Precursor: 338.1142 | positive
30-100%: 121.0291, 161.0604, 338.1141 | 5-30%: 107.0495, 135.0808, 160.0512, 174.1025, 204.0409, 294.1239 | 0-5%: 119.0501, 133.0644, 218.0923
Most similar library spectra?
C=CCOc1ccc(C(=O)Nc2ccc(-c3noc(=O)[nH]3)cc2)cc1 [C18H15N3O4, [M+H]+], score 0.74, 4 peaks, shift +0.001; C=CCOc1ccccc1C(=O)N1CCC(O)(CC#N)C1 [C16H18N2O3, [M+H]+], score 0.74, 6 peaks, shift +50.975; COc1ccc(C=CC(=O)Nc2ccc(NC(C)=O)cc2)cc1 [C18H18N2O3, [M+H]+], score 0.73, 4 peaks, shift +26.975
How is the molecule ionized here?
[M+H]+
Determine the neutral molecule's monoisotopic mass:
337.1063
Formulas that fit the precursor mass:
C18H15N3O4 (+2.0 ppm), C16H17F2N3OS (+2.6 ppm), C17H20ClNO4 (-3.4 ppm), C10H19F4N3O3S (-4.2 ppm), C19H16FN3S (+6.0 ppm); 70 CHNOPSFCl formulas within 10 ppm
Assigned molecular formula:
C18H15N3O4
Fragment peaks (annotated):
294.1239 C17H16N3O2+; 161.0604 C10H9O2+; 121.0291 C7H5O2+
Q: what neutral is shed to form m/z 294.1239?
CO2
List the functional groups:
amide, benzene ring
Can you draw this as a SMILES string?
C=CCOc1ccc(C(=O)Nc2cccc(-c3noc(=O)[nH]3)c2)cc1
Compound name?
N-[3-(5-oxo-4,5-dihydro-1,2,4-oxadiazol-3-yl)phenyl]-4-(prop-2-en-1-yloxy)benzamide
Instrument:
Bruker timsTOF Pro 2
Collision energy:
20 eV
CCS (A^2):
190.5
